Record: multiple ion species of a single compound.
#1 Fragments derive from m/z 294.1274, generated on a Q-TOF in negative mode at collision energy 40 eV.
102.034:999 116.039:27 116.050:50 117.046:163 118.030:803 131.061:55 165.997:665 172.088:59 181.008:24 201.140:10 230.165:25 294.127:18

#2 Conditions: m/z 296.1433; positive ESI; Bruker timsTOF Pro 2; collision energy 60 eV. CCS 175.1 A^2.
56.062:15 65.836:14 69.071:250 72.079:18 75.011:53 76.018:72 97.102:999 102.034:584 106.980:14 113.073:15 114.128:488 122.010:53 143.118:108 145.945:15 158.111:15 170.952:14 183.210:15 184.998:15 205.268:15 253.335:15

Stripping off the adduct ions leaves 295.1347 from 294.1274 as [M-H]-; 295.1360 from 296.1433 as [M+H]+.
{"formula": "C14H21N3O2S", "fragments": "from the [M-H]- precursor, 165.997 C7H4NO2S-; 102.034 C7H4N-", "smiles": "CC(C)CC(C)(CN)NS(=O)(=O)c1ccc(C#N)cc1"}
